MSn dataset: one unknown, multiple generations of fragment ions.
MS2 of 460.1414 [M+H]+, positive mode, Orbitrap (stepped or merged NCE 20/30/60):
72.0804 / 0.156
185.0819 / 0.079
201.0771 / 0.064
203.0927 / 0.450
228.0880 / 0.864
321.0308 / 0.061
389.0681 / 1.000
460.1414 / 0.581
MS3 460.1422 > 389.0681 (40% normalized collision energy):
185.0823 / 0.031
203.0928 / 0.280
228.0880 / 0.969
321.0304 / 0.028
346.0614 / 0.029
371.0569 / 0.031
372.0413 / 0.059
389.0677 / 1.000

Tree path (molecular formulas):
C21H24Cl2N7O+ -(C4H9N)-> C17H15Cl2N6O+
- So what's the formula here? C21H23Cl2N7O
- Based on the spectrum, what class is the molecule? Diazinanes / Piperazines
- SMILES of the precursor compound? CCN1CCN(c2ncc(-c3cc(=O)nc(Nc4cc(Cl)cc(Cl)c4)[nH]3)c(C)n2)CC1
